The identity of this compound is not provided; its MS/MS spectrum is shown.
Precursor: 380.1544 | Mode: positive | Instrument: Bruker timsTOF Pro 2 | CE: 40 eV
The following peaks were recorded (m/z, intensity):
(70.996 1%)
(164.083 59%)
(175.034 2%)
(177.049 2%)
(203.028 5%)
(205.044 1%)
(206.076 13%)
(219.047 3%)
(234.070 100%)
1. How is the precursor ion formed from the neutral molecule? [M+H]+
2. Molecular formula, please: C20H21N5OS
3. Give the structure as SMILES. Cc1nn(C)c(=O)c(-c2nc(CN(C)Cc3ccc(C#N)cc3)cs2)c1C
